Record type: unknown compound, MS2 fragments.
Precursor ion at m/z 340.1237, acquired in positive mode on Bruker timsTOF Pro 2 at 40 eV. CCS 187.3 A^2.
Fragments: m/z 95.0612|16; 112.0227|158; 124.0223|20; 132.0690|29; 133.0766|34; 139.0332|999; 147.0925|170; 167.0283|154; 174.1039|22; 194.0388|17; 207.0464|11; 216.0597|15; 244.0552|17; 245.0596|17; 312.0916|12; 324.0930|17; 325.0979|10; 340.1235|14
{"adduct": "[M+H]+", "neutral_mass": "339.1154", "precursor_ion": "C17H18N5OS+", "fragments": "147.0925 C9H11N2+, 133.0766 C8H9N2+", "formula": "C17H17N5OS", "rdbe": "12", "groups": "pyrazole; thiazole; pyrimidine", "smiles": "Cc1csc(-c2cnc(C=Cc3c(C4CC4)cnn3C)[nH]c2=O)n1"}
